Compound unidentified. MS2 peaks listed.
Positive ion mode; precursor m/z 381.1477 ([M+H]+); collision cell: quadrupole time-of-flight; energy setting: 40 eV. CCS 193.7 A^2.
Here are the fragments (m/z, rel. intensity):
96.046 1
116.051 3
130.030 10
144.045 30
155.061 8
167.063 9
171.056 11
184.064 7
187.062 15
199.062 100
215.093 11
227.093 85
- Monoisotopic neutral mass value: 380.1397
- For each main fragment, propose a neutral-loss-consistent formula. 227.093 C12H11N4O+, 215.093 C11H11N4O+, 167.063 C8H8FN2O+
- Give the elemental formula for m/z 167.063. C8H8FN2O+
- Fragment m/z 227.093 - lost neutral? C7H7FN2O
- Proposed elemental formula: C19H17FN6O2
- Unsaturation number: 14
- In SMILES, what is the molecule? CCn1c(=O)c2ccccc2n2c(CNc3ccc(C(N)=O)c(F)c3)nnc12
